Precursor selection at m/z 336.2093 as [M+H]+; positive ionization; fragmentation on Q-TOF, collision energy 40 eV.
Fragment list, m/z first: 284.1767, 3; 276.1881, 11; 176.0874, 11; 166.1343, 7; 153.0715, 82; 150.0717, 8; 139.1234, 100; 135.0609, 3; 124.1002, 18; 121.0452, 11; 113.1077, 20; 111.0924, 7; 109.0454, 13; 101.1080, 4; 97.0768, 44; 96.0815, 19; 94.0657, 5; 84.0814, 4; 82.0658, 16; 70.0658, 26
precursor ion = C18H27FN3O2+
fragments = 153.0715 C9H10FO+; 139.1234 C8H15N2+; 97.0768 C5H9N2+
formula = C18H26FN3O2
smiles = COC(C)(C(=O)N1CC(N2CCN(C)CC2)C1)c1ccccc1F
name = 2-(2-fluorophenyl)-2-methoxy-1-[3-(4-methylpiperazin-1-yl)azetidin-1-yl]propan-1-one
